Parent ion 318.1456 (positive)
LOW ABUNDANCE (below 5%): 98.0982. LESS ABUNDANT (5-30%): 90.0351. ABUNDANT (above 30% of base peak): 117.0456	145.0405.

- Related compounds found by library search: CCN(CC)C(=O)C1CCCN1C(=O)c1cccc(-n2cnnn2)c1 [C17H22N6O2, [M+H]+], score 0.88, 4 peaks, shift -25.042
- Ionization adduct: [M+H]+
- Candidate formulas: C16H19N3O4 (+2.4 ppm), C12H23F3NO3P (+4.9 ppm), C16H22ClF2NO (+8.0 ppm); 41 CHNOPSFCl formulas within 10 ppm
- State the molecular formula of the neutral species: C16H19N3O4
- Assign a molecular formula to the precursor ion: C16H20N3O4+
- Peak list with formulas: 145.0405 C8H5N2O+, 117.0456 C7H5N2+, 90.0351 C6H4N+
- Annotation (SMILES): O=C(O)COCC1CCN(C(=O)c2cc3cccnc3[nH]2)CC1
- Instrument: Bruker timsTOF Pro 2
- Collision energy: 60 eV
- CCS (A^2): 170.7
